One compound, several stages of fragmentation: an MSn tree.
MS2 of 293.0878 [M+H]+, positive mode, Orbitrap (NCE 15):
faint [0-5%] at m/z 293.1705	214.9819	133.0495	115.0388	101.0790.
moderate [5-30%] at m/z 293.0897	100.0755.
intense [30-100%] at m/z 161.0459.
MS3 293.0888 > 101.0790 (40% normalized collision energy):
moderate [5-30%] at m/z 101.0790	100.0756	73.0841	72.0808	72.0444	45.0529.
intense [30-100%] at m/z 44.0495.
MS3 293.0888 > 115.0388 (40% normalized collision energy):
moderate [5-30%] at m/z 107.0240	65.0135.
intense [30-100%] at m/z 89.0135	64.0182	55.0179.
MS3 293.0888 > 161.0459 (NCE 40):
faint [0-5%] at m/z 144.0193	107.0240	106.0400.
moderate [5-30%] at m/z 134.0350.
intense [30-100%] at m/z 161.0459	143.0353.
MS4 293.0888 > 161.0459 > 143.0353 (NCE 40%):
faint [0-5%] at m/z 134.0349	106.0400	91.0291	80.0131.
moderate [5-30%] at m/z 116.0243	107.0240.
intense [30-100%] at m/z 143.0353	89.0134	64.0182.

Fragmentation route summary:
C12H13N4O5+ -(C7H6N4O2)-> C5H7O3+
C12H13N4O5+ -(C5H8O4)-> C7H5N4O+ -(H2O)-> C7H3N4+
Assigned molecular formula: C12H12N4O5
Which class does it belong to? Nucleosides, nucleotides, and analogues > Pyrrolopyrimidine nucleosides and nucleotides
Best-matching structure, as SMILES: N#Cc1cn(C2OC(CO)C(O)C2O)c2nc[nH]c(=O)c12
Proposed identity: Jaspamycin
